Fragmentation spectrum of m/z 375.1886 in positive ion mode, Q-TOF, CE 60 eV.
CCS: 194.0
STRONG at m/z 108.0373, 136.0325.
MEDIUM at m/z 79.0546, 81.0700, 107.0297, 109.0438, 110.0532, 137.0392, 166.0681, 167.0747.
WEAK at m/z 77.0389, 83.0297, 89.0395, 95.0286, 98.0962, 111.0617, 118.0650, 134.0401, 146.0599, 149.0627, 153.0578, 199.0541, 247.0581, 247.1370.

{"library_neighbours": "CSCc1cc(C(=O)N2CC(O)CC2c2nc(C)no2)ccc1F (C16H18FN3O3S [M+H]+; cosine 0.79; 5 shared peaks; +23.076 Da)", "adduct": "[M+H]+", "candidate_formulas": "C14H31ClN2O7 (-1.8 ppm), C21H24F2N2O2 (+2.0 ppm), C26H24F2 (-8.8 ppm); 76 CHNOPSFCl formulas within 10 ppm", "formula": "C21H24F2N2O2", "smiles": "c1(OCc2cc(C(=O)N(C)C3CCC(N)CC3)ccc2F)ccc(F)cc1"}
